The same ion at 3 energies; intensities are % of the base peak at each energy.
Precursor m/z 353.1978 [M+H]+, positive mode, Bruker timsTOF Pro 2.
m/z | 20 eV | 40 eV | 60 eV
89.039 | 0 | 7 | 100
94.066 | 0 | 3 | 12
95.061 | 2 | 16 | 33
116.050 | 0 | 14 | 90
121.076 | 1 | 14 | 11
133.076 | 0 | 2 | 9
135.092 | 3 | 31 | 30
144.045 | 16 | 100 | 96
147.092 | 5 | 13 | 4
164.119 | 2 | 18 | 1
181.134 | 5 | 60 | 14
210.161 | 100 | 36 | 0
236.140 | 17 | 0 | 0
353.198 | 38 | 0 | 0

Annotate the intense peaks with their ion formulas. 236.140 C12H18N3O2+, 210.161 C11H20N3O+, 181.134 C10H17N2O+, 164.119 C9H14N3+, 147.092 C9H11N2+, 144.045 C9H6NO+, 135.092 C8H11N2+, 121.076 C7H9N2+. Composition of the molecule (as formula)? C20H24N4O2. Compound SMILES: CCOCC1CN(C(=O)c2cc3ccccc3[nH]2)CC1c1cnn(C)c1. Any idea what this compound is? 2-[(3S,4R)-3-(ethoxymethyl)-4-(1-methyl-1H-pyrazol-4-yl)pyrrolidine-1-carbonyl]-1H-indole.
